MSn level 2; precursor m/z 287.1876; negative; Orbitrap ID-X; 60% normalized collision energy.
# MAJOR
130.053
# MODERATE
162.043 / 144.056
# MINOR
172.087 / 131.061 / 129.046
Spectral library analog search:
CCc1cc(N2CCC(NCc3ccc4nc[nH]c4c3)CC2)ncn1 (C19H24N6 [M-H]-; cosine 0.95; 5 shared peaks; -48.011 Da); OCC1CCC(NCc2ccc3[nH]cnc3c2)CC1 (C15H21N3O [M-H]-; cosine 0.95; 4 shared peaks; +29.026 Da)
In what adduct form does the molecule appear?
[M-H]-
Empirical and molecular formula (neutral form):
C16H24N4O
Translate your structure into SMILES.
COCCN1CCC(NCc2ccc3nc[nH]c3c2)CC1
Compound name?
N-[(1H-1,3-benzodiazol-5-yl)methyl]-1-(2-methoxyethyl)piperidin-4-amine
